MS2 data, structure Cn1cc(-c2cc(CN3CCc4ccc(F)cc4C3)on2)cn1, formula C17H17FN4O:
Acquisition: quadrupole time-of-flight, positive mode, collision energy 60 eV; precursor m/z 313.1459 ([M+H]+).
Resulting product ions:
large | 109.045,115.055,123.061,133.046,135.061,148.057,149.064,162.072,164.088
medium | 91.055,103.055,108.057,117.071,134.072,137.077
small | 144.082
CCS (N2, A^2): 180.6
